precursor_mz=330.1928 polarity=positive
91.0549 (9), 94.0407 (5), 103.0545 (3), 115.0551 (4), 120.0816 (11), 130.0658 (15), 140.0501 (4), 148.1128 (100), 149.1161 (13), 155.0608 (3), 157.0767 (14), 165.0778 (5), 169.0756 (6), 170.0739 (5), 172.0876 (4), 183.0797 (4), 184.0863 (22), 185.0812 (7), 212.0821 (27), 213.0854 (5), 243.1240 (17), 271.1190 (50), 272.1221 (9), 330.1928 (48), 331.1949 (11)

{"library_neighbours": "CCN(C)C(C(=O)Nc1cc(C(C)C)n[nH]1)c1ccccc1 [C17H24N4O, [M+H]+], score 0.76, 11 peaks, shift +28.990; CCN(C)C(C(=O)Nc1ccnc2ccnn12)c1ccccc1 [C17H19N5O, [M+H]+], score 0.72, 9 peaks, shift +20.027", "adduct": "[M+H]+", "formula": "C17H23N5O2", "fragments": "271.1190 C14H15N4O2+; 243.1240 C13H15N4O+; 212.0821 C12H10N3O+; 184.0863 C11H10N3+; 157.0767 C10H9N2+; 148.1128 C10H14N+; 130.0658 C9H8N+; 120.0816 C8H10N+", "diagnostic_ions": "91.0549 = benzyl/tropylium", "name": "2-[ethyl(methyl)amino]-N-{1-[(methylcarbamoyl)methyl]-1H-pyrazol-4-yl}-2-phenylacetamide", "smiles": "CCN(C)C(C(=O)Nc1cnn(CC(=O)NC)c1)c1ccccc1", "instrument": "Bruker timsTOF Pro 2", "collision_energy": "stepped 20/40/60 eV", "ccs": "174.3"}
